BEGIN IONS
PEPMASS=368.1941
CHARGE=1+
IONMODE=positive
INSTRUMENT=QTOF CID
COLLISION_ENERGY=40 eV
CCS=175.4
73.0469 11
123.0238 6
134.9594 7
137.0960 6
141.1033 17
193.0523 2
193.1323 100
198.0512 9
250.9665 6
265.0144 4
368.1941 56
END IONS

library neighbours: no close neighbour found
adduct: [M+Na]+
formula: C19H27N3O3
precursor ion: C19H27N3NaO3+
fragments: 193.1323 C9H18N2NaO+, 141.1033 C7H13N2O+, 137.0960 C9H13O+
rdbe: 8
name: N-(3,4-dihydro-2H-1-benzopyran-4-yl)-4-[(oxolan-2-yl)methyl]piperazine-1-carboxamide
smiles: N1(CC2CCCO2)CCN(C(=O)NC2CCOc3ccccc32)CC1
